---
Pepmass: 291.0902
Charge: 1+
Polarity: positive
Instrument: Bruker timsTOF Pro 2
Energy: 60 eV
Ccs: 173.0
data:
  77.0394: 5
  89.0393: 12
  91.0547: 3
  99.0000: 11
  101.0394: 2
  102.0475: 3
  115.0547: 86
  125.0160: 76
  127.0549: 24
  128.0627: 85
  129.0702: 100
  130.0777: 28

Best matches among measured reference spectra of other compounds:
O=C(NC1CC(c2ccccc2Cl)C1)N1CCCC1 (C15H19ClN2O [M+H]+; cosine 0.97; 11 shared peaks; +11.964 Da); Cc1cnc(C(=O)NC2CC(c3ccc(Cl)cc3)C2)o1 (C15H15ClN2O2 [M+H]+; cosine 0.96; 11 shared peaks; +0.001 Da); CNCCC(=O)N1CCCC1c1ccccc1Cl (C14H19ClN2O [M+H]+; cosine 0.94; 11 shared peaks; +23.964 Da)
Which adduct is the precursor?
[M+H]+
From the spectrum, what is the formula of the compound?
C15H15ClN2O2
Which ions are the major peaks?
130.0777 C10H10+, 129.0702 C10H9+, 128.0627 C10H8+, 127.0549 C10H7+, 125.0160 C7H6Cl+, 115.0547 C9H7+, 89.0393 C7H5+, 77.0394 C6H5+
Please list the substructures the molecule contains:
amide, benzene ring, aryl chloride
What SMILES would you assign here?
Cc1cc(C(=O)NC2CC(c3ccccc3Cl)C2)on1
